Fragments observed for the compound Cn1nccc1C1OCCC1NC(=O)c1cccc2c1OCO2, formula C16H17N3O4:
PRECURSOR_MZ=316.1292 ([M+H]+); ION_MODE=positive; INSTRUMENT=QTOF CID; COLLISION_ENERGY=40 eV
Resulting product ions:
121.029 4
149.024 100
151.087 16
CCS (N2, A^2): 173.6
